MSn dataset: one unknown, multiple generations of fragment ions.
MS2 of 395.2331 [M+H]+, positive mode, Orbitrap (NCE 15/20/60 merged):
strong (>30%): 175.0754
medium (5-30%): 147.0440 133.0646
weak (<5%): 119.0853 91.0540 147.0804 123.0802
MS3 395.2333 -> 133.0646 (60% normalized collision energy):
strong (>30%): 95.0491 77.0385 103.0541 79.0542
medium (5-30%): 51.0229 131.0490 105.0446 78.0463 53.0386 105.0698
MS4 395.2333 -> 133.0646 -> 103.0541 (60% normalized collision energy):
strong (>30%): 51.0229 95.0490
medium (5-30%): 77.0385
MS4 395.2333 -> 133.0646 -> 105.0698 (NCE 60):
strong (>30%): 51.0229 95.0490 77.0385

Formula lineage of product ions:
C24H31N2O3+ -(C15H22N2O2)-> C9H9O+ -(CH2O)-> C8H7+
C24H31N2O3+ -(C15H22N2O2)-> C9H9O+ -(CO)-> C8H9+
formula	C24H30N2O3
smiles	Cc1cc(C)cc(C(=O)N(NC(=O)c2ccc3c(c2C)CCCO3)C(C)(C)C)c1
name	chromafenozide
